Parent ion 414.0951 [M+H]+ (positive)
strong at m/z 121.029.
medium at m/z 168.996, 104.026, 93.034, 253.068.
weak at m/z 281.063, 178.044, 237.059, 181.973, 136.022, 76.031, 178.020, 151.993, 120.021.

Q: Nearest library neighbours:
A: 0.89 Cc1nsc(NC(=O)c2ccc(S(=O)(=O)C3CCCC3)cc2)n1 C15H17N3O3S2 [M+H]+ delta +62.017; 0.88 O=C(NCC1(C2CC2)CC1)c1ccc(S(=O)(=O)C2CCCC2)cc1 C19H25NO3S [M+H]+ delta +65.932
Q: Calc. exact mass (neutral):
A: 413.0868
Q: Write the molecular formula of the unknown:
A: C20H19N3O3S2
Q: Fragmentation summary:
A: 168.996 C7H5O3S+
Q: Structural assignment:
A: O=C(Nc1nc(-c2ccccc2)ns1)c1ccc(S(=O)(=O)C2CCCC2)cc1
Q: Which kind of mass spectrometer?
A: Bruker timsTOF Pro 2
Q: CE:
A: 60 eV
Q: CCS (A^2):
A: 207.7
